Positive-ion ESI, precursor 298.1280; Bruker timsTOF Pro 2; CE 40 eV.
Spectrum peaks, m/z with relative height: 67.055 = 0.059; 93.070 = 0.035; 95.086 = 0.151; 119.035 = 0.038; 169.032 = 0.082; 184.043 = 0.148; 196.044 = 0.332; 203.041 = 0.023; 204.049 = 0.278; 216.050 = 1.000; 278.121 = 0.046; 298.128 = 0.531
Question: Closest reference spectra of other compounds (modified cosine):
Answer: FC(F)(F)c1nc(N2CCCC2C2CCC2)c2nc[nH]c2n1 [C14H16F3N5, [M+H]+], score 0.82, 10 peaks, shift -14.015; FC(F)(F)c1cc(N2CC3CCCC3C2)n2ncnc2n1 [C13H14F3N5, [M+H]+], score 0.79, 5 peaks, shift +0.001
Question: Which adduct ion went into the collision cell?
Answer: [M+H]+
Question: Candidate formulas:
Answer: C9H20ClN5O4 (+1.2 ppm), C13H14F3N5 (+2.0 ppm), C10H16ClN9 (-3.4 ppm), C10H21ClFN5S (+5.7 ppm), C10H18F3N5S (-9.3 ppm); 24 CHNOPSFCl formulas within 10 ppm
Question: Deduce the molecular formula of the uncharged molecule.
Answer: C13H14F3N5
Question: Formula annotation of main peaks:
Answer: 278.121 C13H14F2N5+; 216.050 C7H5F3N5+; 204.049 C6H5F3N5+; 196.044 C7H4F2N5+; 184.043 C6H4F2N5+; 169.032 C6H3F2N4+; 95.086 C7H11+; 67.055 C5H7+
Question: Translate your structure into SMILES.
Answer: n1c(C(F)(F)F)nc2[nH]cnc2c1N1CCC2CCCC21
